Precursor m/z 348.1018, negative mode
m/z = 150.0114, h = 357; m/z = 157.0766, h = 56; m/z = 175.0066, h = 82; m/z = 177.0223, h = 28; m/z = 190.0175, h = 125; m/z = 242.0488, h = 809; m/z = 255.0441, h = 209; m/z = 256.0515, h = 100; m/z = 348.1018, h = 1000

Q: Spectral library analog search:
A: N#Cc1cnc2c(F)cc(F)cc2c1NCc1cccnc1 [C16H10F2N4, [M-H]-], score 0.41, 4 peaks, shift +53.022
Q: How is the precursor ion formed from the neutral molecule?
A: [M-H]-
Q: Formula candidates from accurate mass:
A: C14H21F2N3OS2 (-1.0 ppm), C19H16ClN5 (-1.0 ppm), C16H22ClF2NOS (+3.5 ppm), C13H20FN3O5S (-4.9 ppm); 44 CHNOPSFCl formulas within 5 ppm
Q: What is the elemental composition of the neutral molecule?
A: C19H16ClN5
Q: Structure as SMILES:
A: Cc1cc(NCc2cccnc2)n2ncc(-c3ccc(Cl)cc3)c2n1
Q: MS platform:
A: Orbitrap ID-X, MSn scans merged into one pseudo-MS2
Q: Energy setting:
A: NCE 20/40/45/60 merged
